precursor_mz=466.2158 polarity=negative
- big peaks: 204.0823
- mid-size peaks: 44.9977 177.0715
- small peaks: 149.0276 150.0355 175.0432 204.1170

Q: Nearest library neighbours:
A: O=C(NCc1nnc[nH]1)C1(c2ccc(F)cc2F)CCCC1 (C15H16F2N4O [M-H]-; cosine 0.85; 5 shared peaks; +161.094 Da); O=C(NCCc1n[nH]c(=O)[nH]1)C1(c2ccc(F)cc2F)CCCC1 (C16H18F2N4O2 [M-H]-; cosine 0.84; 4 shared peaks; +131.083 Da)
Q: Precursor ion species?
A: [M+HCOO]-
Q: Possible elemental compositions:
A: C22H29F2N3O3 (-0.2 ppm), C13H31F3N7O3P (-0.5 ppm), C27H32ClNO (+0.8 ppm), C17H30ClF2N7O (+1.8 ppm); 42 CHNOPSFCl formulas within 5 ppm
Q: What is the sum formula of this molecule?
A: C22H29F2N3O3
Q: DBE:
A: 9
Q: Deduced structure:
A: O=C1CC(NC(=O)C2(c3ccc(F)cc3F)CCCC2)CN1CCN1CCOCC1
Q: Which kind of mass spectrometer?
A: Orbitrap ID-X
Q: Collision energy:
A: 60% (normalized)
